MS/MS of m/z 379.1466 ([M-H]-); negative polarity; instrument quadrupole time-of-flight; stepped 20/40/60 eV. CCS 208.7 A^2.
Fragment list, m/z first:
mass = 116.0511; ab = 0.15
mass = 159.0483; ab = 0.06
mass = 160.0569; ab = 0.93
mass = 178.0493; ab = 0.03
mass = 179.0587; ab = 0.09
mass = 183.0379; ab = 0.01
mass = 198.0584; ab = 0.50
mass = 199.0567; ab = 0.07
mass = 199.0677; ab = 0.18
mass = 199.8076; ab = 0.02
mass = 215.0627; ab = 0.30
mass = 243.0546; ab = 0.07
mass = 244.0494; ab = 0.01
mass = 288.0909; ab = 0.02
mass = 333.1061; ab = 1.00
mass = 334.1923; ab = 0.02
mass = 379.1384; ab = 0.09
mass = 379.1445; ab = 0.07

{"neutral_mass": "380.1536", "precursor_ion": "C22H20FN2O3-", "fragments": "333.1061 C20H14FN2O2-; 215.0627 C12H8FN2O-; 199.0677 C12H8FN2-; 160.0569 C10H7FN-; 116.0511 C8H6N-", "neutral_losses": "C2H6O (ethanol) to 333.1061", "formula": "C22H21FN2O3", "rdbe": "13", "groups": "ester; amide; benzene ring; pyridine; aryl fluoride", "smiles": "c1cccc(CC(NC(=O)c2cc(C)nc3cc(F)ccc23)C(=O)OCC)c1"}
